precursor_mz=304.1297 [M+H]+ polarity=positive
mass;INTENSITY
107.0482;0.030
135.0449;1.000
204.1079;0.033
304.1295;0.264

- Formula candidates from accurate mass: C9H23Cl2N5O2 (-1.5 ppm), C15H17N3O4 (+1.7 ppm), C10H18ClN7O2 (+4.5 ppm), C15H20ClF2NO (+7.5 ppm); 37 CHNOPSFCl formulas within 10 ppm
- Proposed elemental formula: C15H17N3O4
- For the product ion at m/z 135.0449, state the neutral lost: C7H11N3O2
- Substructure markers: 135.0449 = methylenedioxybenzyl or methoxybenzoyl
- What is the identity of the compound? 3-methoxy-N-[(3S,4S)-4-(1H-pyrazol-4-yloxy)oxolan-3-yl]benzamide
- Assigned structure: COc1cccc(C(=O)NC2COCC2Oc2cn[nH]c2)c1
- Which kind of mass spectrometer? Bruker timsTOF Pro 2
- Which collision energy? 20 eV
- Collision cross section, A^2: 167.4
